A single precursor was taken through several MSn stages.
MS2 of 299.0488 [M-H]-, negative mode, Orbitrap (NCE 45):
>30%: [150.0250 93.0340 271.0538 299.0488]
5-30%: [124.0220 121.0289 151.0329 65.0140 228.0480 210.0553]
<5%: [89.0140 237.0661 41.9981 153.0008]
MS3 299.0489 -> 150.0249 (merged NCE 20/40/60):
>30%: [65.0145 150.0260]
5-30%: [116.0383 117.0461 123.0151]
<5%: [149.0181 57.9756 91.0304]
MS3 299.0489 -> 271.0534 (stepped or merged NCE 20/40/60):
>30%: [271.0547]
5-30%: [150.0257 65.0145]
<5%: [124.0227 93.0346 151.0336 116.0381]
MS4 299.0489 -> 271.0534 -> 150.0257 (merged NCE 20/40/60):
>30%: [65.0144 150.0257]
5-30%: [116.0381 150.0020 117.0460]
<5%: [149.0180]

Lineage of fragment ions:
C15H11N2O3S- -(C8H5O3)-> C7H6N2S-
C15H11N2O3S- -(CO)-> C14H11N2O2S- -(C7H5O2)-> C7H6N2S-
formula: C15H12N2O3S
smiles: Cc1sc(NC(=O)c2ccc3c(c2)OCO3)c(C#N)c1C
